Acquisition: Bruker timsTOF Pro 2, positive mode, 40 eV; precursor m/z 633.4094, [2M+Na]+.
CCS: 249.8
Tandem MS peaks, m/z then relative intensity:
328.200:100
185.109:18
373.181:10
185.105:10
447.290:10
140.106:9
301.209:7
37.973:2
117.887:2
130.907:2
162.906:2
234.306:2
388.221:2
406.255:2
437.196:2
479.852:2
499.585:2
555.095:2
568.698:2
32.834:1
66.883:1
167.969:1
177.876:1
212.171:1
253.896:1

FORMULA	C17H27N3O2
RDBE	6
SMILES	CCCC(CCO)NC(=O)NC1CN(C)Cc2ccccc21
